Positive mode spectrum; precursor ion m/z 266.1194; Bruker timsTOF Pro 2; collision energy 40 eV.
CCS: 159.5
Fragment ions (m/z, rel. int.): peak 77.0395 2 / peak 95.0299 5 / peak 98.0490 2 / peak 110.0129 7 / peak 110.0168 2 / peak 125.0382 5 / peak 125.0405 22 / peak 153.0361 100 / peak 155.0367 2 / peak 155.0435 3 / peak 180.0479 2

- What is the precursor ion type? [M+H-CH3OH]+
- Monoisotopic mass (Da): 297.1376
- Note: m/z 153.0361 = C8H6FO2+
- Write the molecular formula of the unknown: C15H20FNO4
- Which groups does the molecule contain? ester, amide, methoxy, benzene ring, aryl fluoride
- Can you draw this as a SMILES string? O(C)C(=O)C(CC(C)C)NC(=O)c1ccc(OC)c(F)c1
